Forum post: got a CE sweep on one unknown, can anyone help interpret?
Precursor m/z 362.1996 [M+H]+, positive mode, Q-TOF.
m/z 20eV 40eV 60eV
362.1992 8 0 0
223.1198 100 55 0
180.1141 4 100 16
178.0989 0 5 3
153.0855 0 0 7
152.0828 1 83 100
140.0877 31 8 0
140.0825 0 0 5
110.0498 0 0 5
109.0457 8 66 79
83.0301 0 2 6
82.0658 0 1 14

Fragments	223.1198 C10H15N4O2+; 140.0877 C8H11FN+; 109.0457 C7H6F+
Formula	C18H24FN5O2
Smiles	CN(Cc1ccc(F)cc1)C(=O)NCCCn1nc2n(c1=O)CCCC2
